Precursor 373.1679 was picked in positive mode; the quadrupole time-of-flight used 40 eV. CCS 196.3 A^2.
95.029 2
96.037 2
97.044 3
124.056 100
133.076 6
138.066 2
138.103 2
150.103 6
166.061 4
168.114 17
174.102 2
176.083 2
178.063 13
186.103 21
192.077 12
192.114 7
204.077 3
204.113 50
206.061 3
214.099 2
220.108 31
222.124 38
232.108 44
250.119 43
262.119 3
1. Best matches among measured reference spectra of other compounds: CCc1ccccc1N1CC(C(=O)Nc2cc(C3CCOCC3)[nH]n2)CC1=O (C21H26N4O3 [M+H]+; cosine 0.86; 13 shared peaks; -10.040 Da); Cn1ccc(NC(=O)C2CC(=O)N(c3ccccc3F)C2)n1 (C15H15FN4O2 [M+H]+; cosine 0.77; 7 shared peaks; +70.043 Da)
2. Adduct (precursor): [M+H]+
3. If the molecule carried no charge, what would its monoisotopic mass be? 372.1598
4. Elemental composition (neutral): C19H21FN4O3
5. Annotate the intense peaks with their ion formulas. 250.119 C12H16N3O3+; 232.108 C12H14N3O2+; 222.124 C11H16N3O2+; 204.113 C11H14N3O+; 124.056 C7H7FN+
6. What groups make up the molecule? amide, lactam, benzene ring, pyrazole, aryl fluoride
7. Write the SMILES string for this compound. O=C(Nc1cc(C2CCOCC2)[nH]n1)C1CC(=O)N(c2ccc(F)cc2)C1
8. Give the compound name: 1-(4-fluorophenyl)-N-[5-(oxan-4-yl)-1H-pyrazol-3-yl]-5-oxopyrrolidine-3-carboxamide
